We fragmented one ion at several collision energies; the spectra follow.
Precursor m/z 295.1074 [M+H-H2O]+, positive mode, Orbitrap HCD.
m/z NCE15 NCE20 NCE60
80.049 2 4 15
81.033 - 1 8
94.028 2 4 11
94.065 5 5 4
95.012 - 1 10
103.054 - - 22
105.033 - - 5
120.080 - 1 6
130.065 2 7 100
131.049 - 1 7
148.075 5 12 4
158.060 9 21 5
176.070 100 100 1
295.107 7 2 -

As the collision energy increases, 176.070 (C10H10NO2+) gives way to 130.065 (C9H8N+) as the dominant ion.
Question: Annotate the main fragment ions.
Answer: 176.070 C10H10NO2+; 158.060 C10H8NO+; 148.075 C9H10NO+; 130.065 C9H8N+; 103.054 C8H7+; 95.012 C5H3O2+; 94.028 C5H4NO+; 80.049 C5H6N+
Question: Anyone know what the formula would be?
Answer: C17H16N2O4
Question: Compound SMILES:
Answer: O=C(NCC(O)c1ccc(-c2ccco2)o1)Nc1ccccc1
